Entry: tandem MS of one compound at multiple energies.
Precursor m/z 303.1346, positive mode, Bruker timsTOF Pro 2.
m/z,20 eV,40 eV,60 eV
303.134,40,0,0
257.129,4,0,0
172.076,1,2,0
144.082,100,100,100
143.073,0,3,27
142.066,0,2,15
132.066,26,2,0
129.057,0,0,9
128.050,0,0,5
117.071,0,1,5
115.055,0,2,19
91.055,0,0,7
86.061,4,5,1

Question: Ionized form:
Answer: [M+H]+
Question: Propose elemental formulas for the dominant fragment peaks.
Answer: 144.082 C10H10N+, 143.073 C10H9N+, 142.066 C10H8N+, 132.066 C5H10NO3+, 115.055 C9H7+
Question: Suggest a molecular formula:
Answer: C16H18N2O4
Question: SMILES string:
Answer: Cc1cccc2c(CC(=O)N3CCOC(C(=O)O)C3)c[nH]c12
